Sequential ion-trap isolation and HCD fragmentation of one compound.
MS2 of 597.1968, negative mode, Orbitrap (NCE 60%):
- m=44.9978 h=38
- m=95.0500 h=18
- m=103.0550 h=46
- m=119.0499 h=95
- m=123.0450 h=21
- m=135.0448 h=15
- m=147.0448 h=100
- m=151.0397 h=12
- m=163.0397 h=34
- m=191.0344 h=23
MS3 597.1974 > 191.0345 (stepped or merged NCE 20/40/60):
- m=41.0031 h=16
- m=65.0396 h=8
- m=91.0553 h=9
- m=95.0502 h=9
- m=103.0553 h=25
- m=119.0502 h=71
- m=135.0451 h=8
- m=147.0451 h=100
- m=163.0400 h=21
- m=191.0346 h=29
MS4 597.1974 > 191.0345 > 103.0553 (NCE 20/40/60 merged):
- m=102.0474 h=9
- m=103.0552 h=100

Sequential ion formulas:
C31H33O12- -(C21H26O8)-> C10H7O4- -(C2O4)-> C8H7-
Q: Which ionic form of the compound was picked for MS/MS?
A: [M+HCOO]-
Q: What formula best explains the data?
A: C30H32O10
Q: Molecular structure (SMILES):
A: CC(C)=CC(O)C12OC1C(=O)C1=C(C2=O)C2OC(C)C1C1C(C)OC=C3C(=O)C4(C(O)C=C(C)C)OC4C(=O)C321
